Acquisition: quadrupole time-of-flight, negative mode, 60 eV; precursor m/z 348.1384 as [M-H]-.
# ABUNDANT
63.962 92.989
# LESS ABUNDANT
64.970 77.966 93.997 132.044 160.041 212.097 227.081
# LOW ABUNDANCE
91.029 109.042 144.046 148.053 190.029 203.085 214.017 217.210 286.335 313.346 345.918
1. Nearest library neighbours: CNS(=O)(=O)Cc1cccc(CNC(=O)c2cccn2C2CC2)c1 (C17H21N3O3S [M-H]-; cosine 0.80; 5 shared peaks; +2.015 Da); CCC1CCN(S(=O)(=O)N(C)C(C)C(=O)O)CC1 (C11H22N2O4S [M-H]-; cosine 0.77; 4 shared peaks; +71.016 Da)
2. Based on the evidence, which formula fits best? C17H23N3O3S
3. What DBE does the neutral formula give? 8
4. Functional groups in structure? amide; sulfonamide; benzene ring
5. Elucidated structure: CNS(=O)(=O)Cc1cccc(CNC(=O)c2cccn2C(C)C)c1
